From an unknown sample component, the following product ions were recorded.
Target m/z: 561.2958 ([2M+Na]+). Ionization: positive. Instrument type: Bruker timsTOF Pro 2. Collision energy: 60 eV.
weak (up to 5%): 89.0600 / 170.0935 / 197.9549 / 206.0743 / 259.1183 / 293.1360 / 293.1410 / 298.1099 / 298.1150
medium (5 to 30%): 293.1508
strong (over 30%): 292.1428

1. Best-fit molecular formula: C16H19N3O
2. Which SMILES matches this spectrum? Cc1ccc2c(c1)C(NC(=O)Cc1ccn[nH]1)C(C)C2
